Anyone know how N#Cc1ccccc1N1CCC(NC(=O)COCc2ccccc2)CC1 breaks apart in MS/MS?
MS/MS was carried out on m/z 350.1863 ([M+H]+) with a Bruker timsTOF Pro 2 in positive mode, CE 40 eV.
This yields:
m/z	Abundance [%]	annotation
91.054	100	C7H7+
167.073	2	C12H9N+
168.080	4	C12H10N+
170.097	15	C12H12N+
183.092	12	C12H11N2+
275.154	4	C19H19N2+
CCS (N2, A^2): 185.5
